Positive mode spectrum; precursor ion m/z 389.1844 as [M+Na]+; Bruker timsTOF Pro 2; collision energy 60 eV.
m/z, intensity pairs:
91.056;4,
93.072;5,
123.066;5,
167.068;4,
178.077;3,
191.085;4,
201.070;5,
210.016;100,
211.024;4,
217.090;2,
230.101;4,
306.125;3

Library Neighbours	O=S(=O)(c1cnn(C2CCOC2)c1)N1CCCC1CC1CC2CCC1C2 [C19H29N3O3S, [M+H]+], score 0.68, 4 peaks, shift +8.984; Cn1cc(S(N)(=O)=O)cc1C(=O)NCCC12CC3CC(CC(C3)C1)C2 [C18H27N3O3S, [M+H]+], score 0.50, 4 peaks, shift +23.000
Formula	C22H26N2O3
Fragments	230.101 C11H15N2NaO2+, 211.024 C10H6NNaO3+, 210.016 C10H5NNaO3+, 123.066 C5H10NNaO+, 91.056 C7H7+
Rdbe	11
Smiles	O=C(c1ccc(-c2ccco2)[nH]c1=O)N1CCCC1CC1CC2CCC1C2
Name	3-[2-({bicyclo[2.2.1]heptan-2-yl}methyl)pyrrolidine-1-carbonyl]-6-(furan-2-yl)-1,2-dihydropyridin-2-one
